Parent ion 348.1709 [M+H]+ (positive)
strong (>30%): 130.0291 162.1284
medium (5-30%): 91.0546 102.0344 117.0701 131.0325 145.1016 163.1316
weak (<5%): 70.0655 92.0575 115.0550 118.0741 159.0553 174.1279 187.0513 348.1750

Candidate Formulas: C21H21N3O2 (+0.7 ppm), C14H21N9S (-1.3 ppm), C9H24F2N7O3P (-2.9 ppm), C10H24ClF2N7O2 (-3.4 ppm); 52 CHNOPSFCl formulas within 10 ppm
Formula: C21H21N3O2
Fragments: 162.1284 C11H16N+; 145.1016 C11H13+; 130.0291 C8H4NO+; 102.0344 C7H4N+; 91.0546 C7H7+
Smiles: N#Cc1ccc(C(=O)NCC(=O)N2CCCC2Cc2ccccc2)cc1
Instrument: Bruker timsTOF Pro 2
Collision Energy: 20/40/60 eV combined
Ccs: 183.3
